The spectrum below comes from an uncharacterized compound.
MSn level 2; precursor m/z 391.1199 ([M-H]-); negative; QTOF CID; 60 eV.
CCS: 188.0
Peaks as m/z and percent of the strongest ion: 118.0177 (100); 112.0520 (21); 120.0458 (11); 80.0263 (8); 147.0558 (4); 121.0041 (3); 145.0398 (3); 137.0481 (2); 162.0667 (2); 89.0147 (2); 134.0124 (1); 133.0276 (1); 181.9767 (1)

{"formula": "C16H20N6O4S", "smiles": "C(C)c1noc2ncc(S(=O)(=O)NC3CCCn4nc(COC)nc43)cc12"}
